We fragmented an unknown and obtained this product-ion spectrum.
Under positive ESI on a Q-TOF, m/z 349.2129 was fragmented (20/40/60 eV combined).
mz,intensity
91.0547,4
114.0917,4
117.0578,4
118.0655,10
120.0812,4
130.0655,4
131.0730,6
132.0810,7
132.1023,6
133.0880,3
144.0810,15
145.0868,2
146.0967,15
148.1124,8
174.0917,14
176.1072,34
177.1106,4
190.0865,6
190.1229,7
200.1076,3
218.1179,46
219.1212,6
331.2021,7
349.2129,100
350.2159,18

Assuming [M+H]+, subtracting the adduct gives 349.2129 - 1.0073 = 348.2056 Da for the neutral.
Formula: C19H28N2O4, +2.1 ppm, RDBE 7 (one of 31 candidates at 10 ppm).
Candidate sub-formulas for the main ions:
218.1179 C13H16NO2+, loss of C6H13NO2
176.1072 C11H14NO+, loss of C8H15NO3
174.0917 C11H12NO+, loss of C8H17NO3
148.1124 C10H14N+, loss of C9H15NO4
146.0967 C10H12N+, loss of C9H17NO4
144.0810 C10H10N+, loss of C9H19NO4
118.0655 C8H8N+, loss of C11H21NO4
Proposed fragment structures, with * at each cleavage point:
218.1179 *C(=O)CCc1ccccc1N1CCOCC1
176.1072 *Cc1ccccc1N1CCOCC1
174.0917 *Cc1ccccc1N1CCOCC1
Everything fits C(CC(=O)N1CC(OC)CC1CO)c1ccccc1N1CCOCC1, a C19H28N2O4 molecule.
